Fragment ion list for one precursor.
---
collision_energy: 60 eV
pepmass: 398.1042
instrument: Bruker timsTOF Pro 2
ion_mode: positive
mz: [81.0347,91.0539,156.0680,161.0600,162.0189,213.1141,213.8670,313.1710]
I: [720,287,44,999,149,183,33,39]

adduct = [M+Na]+
neutral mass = 375.1140
precursor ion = C19H21NNaO5S+
formula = C19H21NO5S
smiles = C=CCOc1ccc(C(=O)N(Cc2ccco2)C2CCS(=O)(=O)C2)cc1
